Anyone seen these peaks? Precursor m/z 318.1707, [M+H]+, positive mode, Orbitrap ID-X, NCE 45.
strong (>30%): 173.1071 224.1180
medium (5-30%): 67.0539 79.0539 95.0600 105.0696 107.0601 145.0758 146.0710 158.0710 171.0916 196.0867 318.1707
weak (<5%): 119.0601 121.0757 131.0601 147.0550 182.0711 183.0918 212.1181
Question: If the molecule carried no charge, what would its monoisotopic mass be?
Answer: 317.1640
Question: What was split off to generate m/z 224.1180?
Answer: C5H6N2
Question: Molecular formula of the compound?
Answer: C19H19N5
Question: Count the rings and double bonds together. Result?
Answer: 13
Question: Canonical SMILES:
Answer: C1C2CCN(c3cnc4ccccc4n3)C2CN1c1ccccn1
